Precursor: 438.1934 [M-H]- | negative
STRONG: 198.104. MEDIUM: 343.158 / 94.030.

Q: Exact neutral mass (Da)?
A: 439.2008
Q: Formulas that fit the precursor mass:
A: C26H25N5O2 (-0.3 ppm), C17H27FN9O2P (-0.6 ppm), C20H31Cl2N7 (-2.6 ppm), C15H28ClF2N9O2 (-3.6 ppm), C21H33F4NS2 (+3.7 ppm); 61 CHNOPSFCl formulas within 5 ppm
Q: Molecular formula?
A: C26H25N5O2
Q: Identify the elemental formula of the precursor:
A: C26H24N5O2-
Q: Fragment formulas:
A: 198.104 C12H12N3-; 94.030 C5H4NO-
Q: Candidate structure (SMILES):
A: C(=O)(Nc1cc(C2CC2)nn1-c1ccccc1)NC(Cn1ccccc1=O)c1ccccc1
Q: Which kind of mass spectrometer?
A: Orbitrap ID-X
Q: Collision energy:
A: 20% (normalized)
